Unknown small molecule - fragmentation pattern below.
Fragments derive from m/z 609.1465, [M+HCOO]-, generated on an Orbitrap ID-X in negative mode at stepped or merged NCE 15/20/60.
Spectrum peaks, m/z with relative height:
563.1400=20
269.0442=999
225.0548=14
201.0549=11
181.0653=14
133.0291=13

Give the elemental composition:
C26H28O14
Annotated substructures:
phenol, alcohol, glycoside, benzene ring
SMILES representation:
O=c1c(-c2ccc(O)cc2)coc2cc(OC3OC(COC4OCC(O)(CO)C4O)C(O)C(O)C3O)cc(O)c12
Can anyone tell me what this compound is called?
Ambocin
Taxonomic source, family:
Fabaceae
